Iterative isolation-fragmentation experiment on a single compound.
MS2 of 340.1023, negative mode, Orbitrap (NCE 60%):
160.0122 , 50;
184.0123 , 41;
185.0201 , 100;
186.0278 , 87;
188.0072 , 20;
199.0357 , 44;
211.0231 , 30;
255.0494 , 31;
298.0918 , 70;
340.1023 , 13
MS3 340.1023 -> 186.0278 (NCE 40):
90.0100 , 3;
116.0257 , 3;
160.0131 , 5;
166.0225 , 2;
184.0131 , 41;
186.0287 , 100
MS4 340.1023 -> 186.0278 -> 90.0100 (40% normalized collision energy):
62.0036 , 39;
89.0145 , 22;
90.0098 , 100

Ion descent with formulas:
C14H13F3N5O2- -(C7H10N2O2)-> C7H3F3N3-
1. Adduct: [M-H]-
2. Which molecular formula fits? C14H14F3N5O2
3. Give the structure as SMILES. CC(=O)N1CCN(C(=O)c2cncc3[nH]c(C(F)(F)F)nc23)CC1
